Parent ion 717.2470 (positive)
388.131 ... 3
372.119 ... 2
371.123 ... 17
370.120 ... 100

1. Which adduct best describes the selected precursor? [2M+Na]+
2. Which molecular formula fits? C17H21N3O3S
3. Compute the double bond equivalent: 9
4. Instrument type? Bruker timsTOF Pro 2
5. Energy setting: 40 eV
6. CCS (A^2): 272.3
